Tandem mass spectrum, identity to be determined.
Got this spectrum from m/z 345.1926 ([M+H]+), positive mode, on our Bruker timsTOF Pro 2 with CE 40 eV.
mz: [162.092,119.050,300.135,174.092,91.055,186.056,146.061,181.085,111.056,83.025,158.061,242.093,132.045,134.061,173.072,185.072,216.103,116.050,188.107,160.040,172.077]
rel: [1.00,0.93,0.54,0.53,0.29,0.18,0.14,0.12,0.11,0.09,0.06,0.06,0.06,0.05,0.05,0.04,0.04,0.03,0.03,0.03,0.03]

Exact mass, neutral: 344.1848. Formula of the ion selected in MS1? C18H25N4O3+. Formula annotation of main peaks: 300.135 C16H18N3O3+; 174.092 C11H12NO+; 162.092 C10H12NO+; 119.050 C8H7O+; 91.055 C7H7+. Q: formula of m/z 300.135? C16H18N3O3+. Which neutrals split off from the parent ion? C2H7N (dimethylamine or ethylamine) to 300.135. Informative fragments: 91.055 = benzyl/tropylium. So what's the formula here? C18H24N4O3. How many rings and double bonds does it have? 9. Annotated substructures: amide; tertiary amine; benzene ring; morpholine. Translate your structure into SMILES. Cc1noc(C2CN(Cc3ccccc3C(=O)N(C)C)CC(C)O2)n1.
